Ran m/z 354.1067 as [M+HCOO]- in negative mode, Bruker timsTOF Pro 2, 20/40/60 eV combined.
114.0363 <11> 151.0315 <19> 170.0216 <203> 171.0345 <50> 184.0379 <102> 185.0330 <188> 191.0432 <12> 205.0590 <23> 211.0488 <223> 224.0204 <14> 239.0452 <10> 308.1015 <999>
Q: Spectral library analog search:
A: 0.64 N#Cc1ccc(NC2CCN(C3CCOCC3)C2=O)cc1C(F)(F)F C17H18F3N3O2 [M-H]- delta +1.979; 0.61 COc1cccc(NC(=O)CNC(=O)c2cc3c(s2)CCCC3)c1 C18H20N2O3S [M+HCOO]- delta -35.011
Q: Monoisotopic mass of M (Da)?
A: 309.1089
Q: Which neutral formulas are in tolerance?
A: C13H19N5S2 (+1.0 ppm), C15H14F3N3O (-1.3 ppm), C12H15F4N3O2 (-5.0 ppm), C8H19F3N3O4P (+6.4 ppm), C17H15N3O3 (-9.2 ppm); 39 CHNOPSFCl formulas within 10 ppm
Q: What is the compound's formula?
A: C15H14F3N3O
Q: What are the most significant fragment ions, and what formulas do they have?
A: 308.1015 C15H13F3N3O-, 211.0488 C10H6F3N2-, 170.0216 C8H3F3N-
Q: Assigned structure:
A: N#Cc1ccc(NC2CCN(C3CC3)C2=O)cc1C(F)(F)F
